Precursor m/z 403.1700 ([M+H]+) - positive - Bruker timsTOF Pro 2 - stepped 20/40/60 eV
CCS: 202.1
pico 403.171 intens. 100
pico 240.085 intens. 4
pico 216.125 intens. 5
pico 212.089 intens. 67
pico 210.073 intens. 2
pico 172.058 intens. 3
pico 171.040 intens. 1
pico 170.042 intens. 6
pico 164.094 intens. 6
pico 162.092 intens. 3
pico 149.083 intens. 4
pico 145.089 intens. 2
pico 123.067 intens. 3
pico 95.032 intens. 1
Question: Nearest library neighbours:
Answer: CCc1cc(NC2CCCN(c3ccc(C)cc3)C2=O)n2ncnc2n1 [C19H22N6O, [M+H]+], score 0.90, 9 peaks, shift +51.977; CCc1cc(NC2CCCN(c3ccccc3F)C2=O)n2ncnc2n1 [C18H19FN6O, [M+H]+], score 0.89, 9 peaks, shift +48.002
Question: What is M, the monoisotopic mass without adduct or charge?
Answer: 402.1616
Question: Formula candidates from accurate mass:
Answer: C13H26Cl2F2N8 (+0.4 ppm), C19H20F2N6O2 (+2.8 ppm), C19H29ClFN2O2P (-3.0 ppm), C18H28ClFN4OS (-7.2 ppm), C23H27FO3S (-9.4 ppm); 132 CHNOPSFCl formulas within 10 ppm
Question: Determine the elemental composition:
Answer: C19H20F2N6O2
Question: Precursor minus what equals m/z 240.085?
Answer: C7H9N5
Question: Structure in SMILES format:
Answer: CCc1cc(NC2CCCN(c3ccc(OC(F)F)cc3)C2=O)n2ncnc2n1
